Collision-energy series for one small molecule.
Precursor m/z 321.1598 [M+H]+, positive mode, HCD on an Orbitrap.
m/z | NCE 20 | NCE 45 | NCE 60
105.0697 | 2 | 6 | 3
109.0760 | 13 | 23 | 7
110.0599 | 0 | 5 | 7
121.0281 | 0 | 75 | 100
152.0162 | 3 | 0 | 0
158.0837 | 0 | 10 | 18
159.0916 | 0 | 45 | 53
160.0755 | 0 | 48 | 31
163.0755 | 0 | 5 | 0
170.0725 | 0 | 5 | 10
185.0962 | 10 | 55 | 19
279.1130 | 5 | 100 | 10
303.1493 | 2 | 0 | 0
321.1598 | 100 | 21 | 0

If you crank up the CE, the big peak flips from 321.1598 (C20H21N2O2+) to 121.0281 (C7H5O2+).
1. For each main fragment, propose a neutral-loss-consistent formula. 279.1130 C17H15N2O2+, 160.0755 C10H10NO+, 159.0916 C10H11N2+, 158.0837 C10H10N2+, 121.0281 C7H5O2+
2. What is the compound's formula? C20H20N2O2
3. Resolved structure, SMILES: O(c1ccc(C(=O)Nc2cccc3nc(C)ccc23)cc1)C(C)C
